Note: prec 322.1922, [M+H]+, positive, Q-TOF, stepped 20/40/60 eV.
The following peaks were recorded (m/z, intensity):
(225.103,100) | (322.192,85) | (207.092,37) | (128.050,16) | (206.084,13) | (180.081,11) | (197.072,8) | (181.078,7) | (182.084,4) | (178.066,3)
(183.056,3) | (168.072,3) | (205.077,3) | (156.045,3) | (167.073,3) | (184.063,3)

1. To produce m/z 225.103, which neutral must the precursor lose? C6H11N
2. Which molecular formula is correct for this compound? C20H23N3O
3. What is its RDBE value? 11
4. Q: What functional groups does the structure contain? amide; benzene ring; pyridine; piperidine; pyrrolidine
5. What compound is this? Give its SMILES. O=C(c1cc2ccccc2nc1N1CCCC1)N1CC2CCC1C2
